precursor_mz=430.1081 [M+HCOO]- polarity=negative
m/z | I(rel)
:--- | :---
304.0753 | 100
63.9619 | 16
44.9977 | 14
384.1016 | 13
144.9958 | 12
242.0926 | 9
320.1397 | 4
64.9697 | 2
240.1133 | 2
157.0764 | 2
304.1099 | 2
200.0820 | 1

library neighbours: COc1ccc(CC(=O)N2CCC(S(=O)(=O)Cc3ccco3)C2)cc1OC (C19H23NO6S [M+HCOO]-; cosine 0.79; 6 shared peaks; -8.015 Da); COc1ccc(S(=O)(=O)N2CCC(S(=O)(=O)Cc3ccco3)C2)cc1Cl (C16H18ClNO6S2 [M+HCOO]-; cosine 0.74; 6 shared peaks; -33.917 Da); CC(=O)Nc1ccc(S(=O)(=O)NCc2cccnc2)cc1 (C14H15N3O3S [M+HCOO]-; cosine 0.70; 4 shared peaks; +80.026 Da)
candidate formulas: C19H19N3O4S (+0.7 ppm), C12H13F6N7O (+3.4 ppm), C16H18ClF2N5O2 (-4.7 ppm); 68 CHNOPSFCl formulas within 5 ppm
formula: C19H19N3O4S
fragments: 384.1016 C19H18N3O4S-; 304.0753 C14H14N3O3S-; 63.9619 O2S-
smiles: Cn1nc(-c2ccccc2)cc1C(=O)N1CC(S(=O)(=O)Cc2ccco2)C1
instrument: Orbitrap ID-X
collision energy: NCE 20%
